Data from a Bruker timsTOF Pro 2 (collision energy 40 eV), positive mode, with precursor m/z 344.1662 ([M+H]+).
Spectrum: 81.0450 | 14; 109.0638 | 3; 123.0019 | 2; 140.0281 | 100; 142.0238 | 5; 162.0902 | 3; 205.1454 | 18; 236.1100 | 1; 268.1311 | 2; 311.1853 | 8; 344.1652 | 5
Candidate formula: C16H21N7S. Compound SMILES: Cc1nc2nc(SCc3nccc(N)n3)nn2c(C)c1CCCC.
